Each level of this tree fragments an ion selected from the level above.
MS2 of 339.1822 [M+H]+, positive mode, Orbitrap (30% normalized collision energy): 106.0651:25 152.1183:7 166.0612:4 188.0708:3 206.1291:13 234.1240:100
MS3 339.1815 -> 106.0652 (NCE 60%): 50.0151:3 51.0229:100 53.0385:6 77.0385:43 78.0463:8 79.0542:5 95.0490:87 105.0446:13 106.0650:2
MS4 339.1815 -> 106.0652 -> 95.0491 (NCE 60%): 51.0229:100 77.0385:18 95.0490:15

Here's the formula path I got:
C19H23N4O2+ -(C12H15N3O2)-> C7H8N+
Composition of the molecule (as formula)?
C19H22N4O2
Compound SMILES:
O=C(Nc1cc(C2CCCC2)[nH]n1)C1CC(=O)N(c2ccccc2)C1
Q: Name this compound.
N-(5-cyclopentyl-1H-pyrazol-3-yl)-5-oxo-1-phenylpyrrolidine-3-carboxamide
